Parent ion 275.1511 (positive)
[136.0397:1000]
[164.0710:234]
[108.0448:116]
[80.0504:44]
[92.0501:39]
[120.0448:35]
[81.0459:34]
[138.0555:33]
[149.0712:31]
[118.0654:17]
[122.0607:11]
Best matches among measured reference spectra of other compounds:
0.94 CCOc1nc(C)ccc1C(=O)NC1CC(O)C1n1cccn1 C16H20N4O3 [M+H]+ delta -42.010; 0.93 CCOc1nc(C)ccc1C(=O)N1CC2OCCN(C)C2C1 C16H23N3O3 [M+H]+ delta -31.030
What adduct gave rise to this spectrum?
[M+H]+
If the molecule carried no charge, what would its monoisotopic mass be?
274.1430
Formulas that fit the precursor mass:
C9H21F3N4S (-0.3 ppm), C14H18N4O2 (+3.1 ppm), C13H23ClN2O2 (-3.6 ppm), C14H26OS2 (+4.8 ppm), C11H22ClF3N2 (+5.3 ppm); 13 CHNOPSFCl formulas within 10 ppm
Give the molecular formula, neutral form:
C14H18N4O2
Annotate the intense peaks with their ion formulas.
164.0710 C9H10NO2+; 138.0555 C7H8NO2+; 136.0397 C7H6NO2+; 120.0448 C7H6NO+; 108.0448 C6H6NO+; 92.0501 C6H6N+; 81.0459 C4H5N2+; 80.0504 C5H6N+
Precursor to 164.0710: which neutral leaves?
C5H9N3
Substructures:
amide; pyridine; imidazole
Assigned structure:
CCOc1nc(C)ccc1C(=O)N(C)Cc1c[nH]cn1
Instrument:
Bruker timsTOF Pro 2
Which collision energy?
40 eV
CCS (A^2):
168.5
